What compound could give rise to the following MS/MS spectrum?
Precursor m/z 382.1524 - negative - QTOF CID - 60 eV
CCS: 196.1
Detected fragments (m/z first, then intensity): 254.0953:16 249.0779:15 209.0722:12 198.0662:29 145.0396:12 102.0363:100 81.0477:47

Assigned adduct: [M+HCOO]-. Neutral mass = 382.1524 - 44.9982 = 337.1542 Da.
Got 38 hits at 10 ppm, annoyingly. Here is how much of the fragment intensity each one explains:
C9H21FN9O2P +0.6 ppm, 100%
C18H19N5O2 +1.0 ppm, 100%
C10H20F5N5O2 +1.4 ppm, 100%
C16H24N3O3P -3.9 ppm, 95%
C10H23F4N5OS -5.2 ppm, 100%
Fragment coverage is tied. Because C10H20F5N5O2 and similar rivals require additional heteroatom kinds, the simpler C18H19N5O2 is chosen (+1.0 ppm; RDBE 12).
Explaining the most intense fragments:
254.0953 C14H12N3O2-, loss of C5H8N2O2
209.0722 C13H9N2O-, loss of C6H11N3O3
198.0662 C11H8N3O-, loss of C8H12N2O3
145.0396 C8H5N2O-, loss of C11H15N3O3
102.0363 C7H4N-, loss of C12H16N4O4
81.0477 C4H5N2-, loss of C15H15N3O4
This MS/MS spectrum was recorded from Cn1cc(C(=O)NC2CCN(C(=O)c3ccc(C#N)cc3)CC2)cn1, which has the formula C18H19N5O2.
